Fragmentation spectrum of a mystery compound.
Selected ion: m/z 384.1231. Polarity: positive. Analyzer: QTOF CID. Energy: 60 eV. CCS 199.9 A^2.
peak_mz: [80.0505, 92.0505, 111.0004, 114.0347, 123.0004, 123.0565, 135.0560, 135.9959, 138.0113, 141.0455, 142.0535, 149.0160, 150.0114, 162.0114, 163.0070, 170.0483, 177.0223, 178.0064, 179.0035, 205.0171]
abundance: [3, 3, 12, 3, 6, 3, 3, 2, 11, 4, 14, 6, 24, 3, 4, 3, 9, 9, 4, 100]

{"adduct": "[M+H]+", "formula": "C19H18ClN5O2", "rdbe": "13", "smiles": "CCn1cnc2c(c1=O)CCN(C(=O)c1cnn(-c3cccc(Cl)c3)c1)C2"}
